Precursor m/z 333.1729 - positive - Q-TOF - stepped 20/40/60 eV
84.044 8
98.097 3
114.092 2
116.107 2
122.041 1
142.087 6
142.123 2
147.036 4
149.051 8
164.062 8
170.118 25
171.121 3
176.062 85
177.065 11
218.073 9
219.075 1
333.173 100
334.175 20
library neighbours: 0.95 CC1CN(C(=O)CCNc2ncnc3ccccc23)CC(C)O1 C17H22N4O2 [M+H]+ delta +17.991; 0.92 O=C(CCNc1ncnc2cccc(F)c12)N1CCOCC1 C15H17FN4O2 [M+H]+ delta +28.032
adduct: [M+H]+
neutral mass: 332.1649
formula: C17H21FN4O2
rdbe: 9
smiles: n1cnc2cccc(F)c2c1NCCC(=O)N1CC(C)OC(C)C1
name: 1-(2,6-dimethylmorpholin-4-yl)-3-[(5-fluoroquinazolin-4-yl)amino]propan-1-one
